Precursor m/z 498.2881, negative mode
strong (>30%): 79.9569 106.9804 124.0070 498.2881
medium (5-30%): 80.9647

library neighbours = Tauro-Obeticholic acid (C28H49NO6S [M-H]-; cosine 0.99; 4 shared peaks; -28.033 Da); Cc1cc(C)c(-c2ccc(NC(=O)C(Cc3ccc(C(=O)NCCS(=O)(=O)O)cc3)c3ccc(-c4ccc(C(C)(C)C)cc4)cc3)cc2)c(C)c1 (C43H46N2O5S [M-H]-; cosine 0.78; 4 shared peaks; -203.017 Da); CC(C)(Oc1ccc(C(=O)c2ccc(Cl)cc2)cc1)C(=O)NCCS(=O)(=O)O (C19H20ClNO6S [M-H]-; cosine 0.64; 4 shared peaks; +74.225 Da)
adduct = [M-H]-
formula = C26H45NO6S
precursor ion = C26H44NO6S-
fragments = 124.0070 C2H6NO3S-; 106.9804 C2H3O3S-; 80.9647 HO3S-; 79.9569 O3S-
class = Lipids and lipid-like molecules > Steroids and steroid derivatives > Bile acids, alcohols and derivatives
np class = Terpenoids > Steroids
smiles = CC(CCC(=O)NCCS(=O)(=O)O)C1CCC2C3CCC4CC(O)CCC4(C)C3CC(O)C12C
name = Taurodeoxycholic acid
main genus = Homo
instrument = Orbitrap ID-X
collision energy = NCE 75%
